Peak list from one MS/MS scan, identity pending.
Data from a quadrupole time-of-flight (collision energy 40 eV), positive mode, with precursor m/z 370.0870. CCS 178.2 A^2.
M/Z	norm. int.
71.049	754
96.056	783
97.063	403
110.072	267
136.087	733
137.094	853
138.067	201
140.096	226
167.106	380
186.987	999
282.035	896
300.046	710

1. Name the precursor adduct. [M+H]+
2. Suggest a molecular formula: C15H16FN3O5S
3. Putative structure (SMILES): Cc1c(NS(=O)(=O)c2cc(F)cc(C(=O)O)c2)cnn1C1CCOC1
4. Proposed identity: 3-fluoro-5-{[5-methyl-1-(oxolan-3-yl)-1H-pyrazol-4-yl]sulfamoyl}benzoic acid
